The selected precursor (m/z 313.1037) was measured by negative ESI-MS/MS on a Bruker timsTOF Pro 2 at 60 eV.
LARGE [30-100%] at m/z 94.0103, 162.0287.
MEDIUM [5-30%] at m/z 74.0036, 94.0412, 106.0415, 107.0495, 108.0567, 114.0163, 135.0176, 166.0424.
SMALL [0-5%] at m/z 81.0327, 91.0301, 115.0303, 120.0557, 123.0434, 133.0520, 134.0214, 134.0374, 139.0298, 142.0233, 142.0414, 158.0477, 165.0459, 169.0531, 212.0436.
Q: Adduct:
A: [M-H]-
Q: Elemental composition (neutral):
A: C12H13F3N6O
Q: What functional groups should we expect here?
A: methoxy, aniline nitrogen, pyrrolidine, trifluoromethyl
Q: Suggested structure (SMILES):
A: n1nc(N2CC(OC)CC2c2ncn[nH]2)ccc1C(F)(F)F
